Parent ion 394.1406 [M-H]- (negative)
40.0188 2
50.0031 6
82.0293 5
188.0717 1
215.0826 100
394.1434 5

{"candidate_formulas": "C19H23F2N3O2S (-0.1 ppm), C21H21N3O5 (-0.6 ppm), C15H27Cl2N5O3 (-3.1 ppm); 60 CHNOPSFCl formulas within 5 ppm", "formula": "C21H21N3O5", "smiles": "O(C)c1cc(NC(=O)c2nn(-c3ccc(C)cc3)c(=O)cc2OC)cc(OC)c1", "instrument": "Orbitrap ID-X", "collision_energy": "NCE 20"}
